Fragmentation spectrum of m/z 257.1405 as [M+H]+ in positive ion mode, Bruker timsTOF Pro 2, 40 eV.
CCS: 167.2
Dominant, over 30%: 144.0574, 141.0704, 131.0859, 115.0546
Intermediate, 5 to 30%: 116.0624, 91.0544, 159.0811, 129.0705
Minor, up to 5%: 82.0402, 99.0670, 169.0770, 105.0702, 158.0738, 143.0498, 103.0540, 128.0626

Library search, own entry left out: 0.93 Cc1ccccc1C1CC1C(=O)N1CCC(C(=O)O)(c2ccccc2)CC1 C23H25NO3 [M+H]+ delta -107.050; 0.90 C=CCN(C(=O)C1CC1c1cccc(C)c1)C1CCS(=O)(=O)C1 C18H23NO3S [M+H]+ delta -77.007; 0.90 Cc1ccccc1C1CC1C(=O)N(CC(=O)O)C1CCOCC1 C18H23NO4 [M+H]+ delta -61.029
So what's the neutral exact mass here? 256.1324
Top-ranked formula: C14H16N4O
Write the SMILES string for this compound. Cc1ccccc1C1CC1C(=O)NCc1nnc[nH]1
